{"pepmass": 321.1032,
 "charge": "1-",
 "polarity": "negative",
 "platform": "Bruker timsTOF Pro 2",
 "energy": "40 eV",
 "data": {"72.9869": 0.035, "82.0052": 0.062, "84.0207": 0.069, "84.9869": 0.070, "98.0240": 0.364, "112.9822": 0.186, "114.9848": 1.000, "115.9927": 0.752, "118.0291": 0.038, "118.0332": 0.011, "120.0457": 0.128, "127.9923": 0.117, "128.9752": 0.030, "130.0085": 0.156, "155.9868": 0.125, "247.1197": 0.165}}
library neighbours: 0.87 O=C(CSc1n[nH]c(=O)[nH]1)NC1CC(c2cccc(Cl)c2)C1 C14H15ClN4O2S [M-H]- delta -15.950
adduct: [M-H]-
candidate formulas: C14H18N4O3S (+1.6 ppm), C15H19N2O4P (+6.9 ppm), C17H20FO3P (-9.1 ppm); 62 CHNOPSFCl formulas within 10 ppm
formula: C14H18N4O3S
fragments: 155.9868 C4H2N3O2S-; 130.0085 C3H4N3OS-; 127.9923 C3H2N3OS-; 120.0457 C7H6NO-; 115.9927 C2H2N3OS-; 112.9822 C3HN2OS-; 84.0207 C2H2N3O-; 82.0052 C2N3O-
groups: amide, thioether, benzene ring
smiles: CC(C)Oc1ccc(CNC(=O)CSc2n[nH]c(=O)[nH]2)cc1
